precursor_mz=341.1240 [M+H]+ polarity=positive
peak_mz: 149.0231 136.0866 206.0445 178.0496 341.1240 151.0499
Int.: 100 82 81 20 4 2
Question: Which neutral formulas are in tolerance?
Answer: C17H16N4O4 (-1.3 ppm), C17H19ClF2N2O (+3.9 ppm), C12H19F3N4O2S (-4.0 ppm); 37 CHNOPSFCl formulas within 5 ppm
Question: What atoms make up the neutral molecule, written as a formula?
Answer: C17H16N4O4
Question: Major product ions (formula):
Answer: 178.0496 C9H8NO3+, 149.0231 C8H5O3+, 136.0866 C7H10N3+
Question: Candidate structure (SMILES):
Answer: CCn1cccc1-c1noc(CNC(=O)c2ccc3c(c2)OCO3)n1
Question: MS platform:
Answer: Orbitrap ID-X
Question: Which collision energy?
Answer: NCE 15%
